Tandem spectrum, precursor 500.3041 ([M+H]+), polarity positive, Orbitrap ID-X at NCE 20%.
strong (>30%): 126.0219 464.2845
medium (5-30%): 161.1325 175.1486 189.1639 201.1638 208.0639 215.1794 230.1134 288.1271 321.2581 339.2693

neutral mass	499.2968
candidate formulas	C26H45NO6S (+0.1 ppm), C19H39F6N5O3 (+2.2 ppm), C21H39FN9O2P (+4.0 ppm), C30H37N5O2 (+4.2 ppm); 51 CHNOPSFCl formulas within 5 ppm
formula	C26H45NO6S
class	Steroids and steroid derivatives / Bile acids, alcohols and derivatives
smiles	C1CC2C(C(O)CC3CC(O)CCC32C)C2CCC(C(C)CCC(=O)NCCS(=O)(=O)O)C12C
reported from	Homo sapiens
